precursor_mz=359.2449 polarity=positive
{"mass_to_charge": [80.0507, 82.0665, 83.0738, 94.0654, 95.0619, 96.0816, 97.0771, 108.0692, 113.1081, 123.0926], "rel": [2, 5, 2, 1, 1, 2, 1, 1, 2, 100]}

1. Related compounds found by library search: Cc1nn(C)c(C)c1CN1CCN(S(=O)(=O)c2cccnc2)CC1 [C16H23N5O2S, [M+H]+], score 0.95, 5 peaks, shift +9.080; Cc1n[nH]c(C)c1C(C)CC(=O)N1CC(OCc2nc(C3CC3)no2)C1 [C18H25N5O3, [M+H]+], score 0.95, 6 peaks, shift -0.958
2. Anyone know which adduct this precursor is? [M+H]+
3. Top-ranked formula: C20H30N4O2
4. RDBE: 8
5. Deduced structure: Cc1n[nH]c(C)c1C(C)C(=O)N1CC2CCC(C1)N2C(=O)C1(C)CCC1
6. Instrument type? Bruker timsTOF Pro 2
7. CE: 60 eV
8. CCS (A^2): 183.8
